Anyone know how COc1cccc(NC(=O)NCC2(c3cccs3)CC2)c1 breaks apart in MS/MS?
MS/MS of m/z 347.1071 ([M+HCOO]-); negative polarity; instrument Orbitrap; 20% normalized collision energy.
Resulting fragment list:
44.998/100%, 122.061/36% C7H8NO-, 301.102/27% C16H17N2O2S-
